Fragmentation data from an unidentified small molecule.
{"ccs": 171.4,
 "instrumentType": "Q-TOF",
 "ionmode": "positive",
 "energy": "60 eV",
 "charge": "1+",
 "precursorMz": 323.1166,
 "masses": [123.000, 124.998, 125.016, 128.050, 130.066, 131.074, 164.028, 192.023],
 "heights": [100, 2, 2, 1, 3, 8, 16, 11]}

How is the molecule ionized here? [M+H]+. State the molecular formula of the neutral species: C16H19ClN2O3. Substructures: carboxylic acid; amide; benzene ring; indole; aryl chloride. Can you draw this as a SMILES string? CCC(C)(CC(=O)O)NC(=O)c1c(Cl)c2ccccc2n1C.
